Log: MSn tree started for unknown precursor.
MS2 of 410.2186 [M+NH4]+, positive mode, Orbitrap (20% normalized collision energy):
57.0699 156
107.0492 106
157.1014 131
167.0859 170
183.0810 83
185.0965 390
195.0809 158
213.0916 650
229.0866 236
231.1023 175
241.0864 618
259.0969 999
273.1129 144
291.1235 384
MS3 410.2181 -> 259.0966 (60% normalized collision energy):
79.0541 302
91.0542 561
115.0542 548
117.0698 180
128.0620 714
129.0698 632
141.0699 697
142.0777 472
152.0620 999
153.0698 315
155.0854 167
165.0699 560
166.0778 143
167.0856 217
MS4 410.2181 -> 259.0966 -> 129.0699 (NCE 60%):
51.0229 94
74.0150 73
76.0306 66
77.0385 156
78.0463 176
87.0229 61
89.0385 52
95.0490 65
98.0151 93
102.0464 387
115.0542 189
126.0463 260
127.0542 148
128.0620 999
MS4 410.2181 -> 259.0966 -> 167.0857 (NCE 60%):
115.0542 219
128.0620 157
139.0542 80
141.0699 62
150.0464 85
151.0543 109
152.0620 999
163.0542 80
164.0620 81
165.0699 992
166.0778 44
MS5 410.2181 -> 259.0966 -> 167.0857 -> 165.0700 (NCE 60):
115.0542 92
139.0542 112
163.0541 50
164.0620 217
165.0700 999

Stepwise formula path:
C21H32NO7+ -(C6H17NO3)-> C15H15O4+
Q: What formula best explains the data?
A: C21H28O7
Q: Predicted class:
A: Lipids and lipid-like molecules > Prenol lipids > Terpene lactones
Q: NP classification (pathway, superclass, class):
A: Terpenoids > Sesquiterpenoids
Q: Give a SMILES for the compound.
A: O=C(OC1C(OC)C(C=O)=CCCC(CO)=CC2OC(=O)C(=C)C21)C(C)CC
